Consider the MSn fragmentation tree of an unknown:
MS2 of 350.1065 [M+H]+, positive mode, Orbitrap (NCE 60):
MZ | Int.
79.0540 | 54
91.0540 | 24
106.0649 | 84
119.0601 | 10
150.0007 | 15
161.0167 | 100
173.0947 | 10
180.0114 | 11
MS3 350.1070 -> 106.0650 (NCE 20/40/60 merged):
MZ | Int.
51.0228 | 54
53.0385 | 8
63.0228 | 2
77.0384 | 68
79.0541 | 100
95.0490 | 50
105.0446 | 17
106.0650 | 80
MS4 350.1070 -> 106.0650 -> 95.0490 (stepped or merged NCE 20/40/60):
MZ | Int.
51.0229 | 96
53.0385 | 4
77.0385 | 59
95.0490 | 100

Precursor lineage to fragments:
C18H16N5OS+ -(C11H8N4OS)-> C7H8N+
Formula: C18H15N5OS
Smiles: CC(=O)c1nnc(-c2nc3ccccc3s2)n1Nc1ccc(C)cc1
